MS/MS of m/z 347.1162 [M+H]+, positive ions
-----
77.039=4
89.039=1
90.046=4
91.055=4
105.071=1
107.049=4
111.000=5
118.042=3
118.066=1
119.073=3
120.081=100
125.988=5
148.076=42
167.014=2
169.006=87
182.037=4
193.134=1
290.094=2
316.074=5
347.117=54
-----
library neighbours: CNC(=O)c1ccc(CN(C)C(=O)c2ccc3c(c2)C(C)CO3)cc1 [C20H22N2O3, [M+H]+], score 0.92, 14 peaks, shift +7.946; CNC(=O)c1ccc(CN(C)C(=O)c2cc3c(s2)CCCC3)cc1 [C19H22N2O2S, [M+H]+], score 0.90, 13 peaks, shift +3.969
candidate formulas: C11H18F4N4O2S (+0.8 ppm), C14H20FN2O5P (-1.3 ppm), C18H19ClN2O3 (+1.5 ppm), C14H12F2N8O (-3.7 ppm), C16H18ClF3N2O (+8.5 ppm); 89 CHNOPSFCl formulas within 10 ppm
formula: C18H19ClN2O3
fragments: 169.006 C8H6ClO2+, 148.076 C9H10NO+, 125.988 C6H3ClO+, 120.081 C8H10N+, 111.000 C6H4Cl+
groups: amide; methoxy; benzene ring; aryl chloride
smiles: c1(C(=O)NC)ccc(CN(C)C(=O)c2ccc(Cl)cc2OC)cc1
name: 4-chloro-2-methoxy-N-methyl-N-{[4-(methylcarbamoyl)phenyl]methyl}benzamide
instrument: Bruker timsTOF Pro 2
collision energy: stepped 20/40/60 eV
ccs: 185.1
